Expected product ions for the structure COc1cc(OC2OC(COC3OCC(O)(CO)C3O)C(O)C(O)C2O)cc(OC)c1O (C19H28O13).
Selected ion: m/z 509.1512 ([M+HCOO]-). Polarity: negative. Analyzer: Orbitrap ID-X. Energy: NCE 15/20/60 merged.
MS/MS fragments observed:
30-100%: [59.0135, 71.0135, 154.0267, 293.0862, 463.1436]
5-30%: [69.0341, 73.0291, 89.0240, 99.0084, 125.0240, 139.0033, 153.0188]
